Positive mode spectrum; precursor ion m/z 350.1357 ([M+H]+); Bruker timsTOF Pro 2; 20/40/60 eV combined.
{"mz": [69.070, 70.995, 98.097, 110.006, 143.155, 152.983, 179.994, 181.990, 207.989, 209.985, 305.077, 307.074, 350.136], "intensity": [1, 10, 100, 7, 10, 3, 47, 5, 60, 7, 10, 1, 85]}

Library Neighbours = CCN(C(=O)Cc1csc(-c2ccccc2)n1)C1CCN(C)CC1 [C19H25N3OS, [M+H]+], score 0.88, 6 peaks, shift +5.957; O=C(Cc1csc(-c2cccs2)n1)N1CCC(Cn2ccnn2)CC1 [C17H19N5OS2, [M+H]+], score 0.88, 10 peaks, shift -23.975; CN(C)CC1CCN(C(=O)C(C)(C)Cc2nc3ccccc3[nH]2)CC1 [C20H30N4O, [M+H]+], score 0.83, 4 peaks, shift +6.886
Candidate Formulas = C17H23N3OS2 (+0.5 ppm), C13H26ClF2NO3S (-1.6 ppm), C25H16FN (+5.0 ppm), C11H17F2N7O4 (-7.4 ppm); 72 CHNOPSFCl formulas within 10 ppm
Formula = C17H23N3OS2
Groups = amide, tertiary amine, piperidine, thiophene, thiazole
Name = 1-{4-[(dimethylamino)methyl]piperidin-1-yl}-2-[2-(thiophen-2-yl)-1,3-thiazol-4-yl]ethan-1-one
Smiles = CN(C)CC1CCN(C(=O)Cc2csc(-c3cccs3)n2)CC1
